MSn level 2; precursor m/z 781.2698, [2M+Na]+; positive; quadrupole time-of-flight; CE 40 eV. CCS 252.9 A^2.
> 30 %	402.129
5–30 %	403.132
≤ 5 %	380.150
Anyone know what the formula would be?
C20H20F3NO3
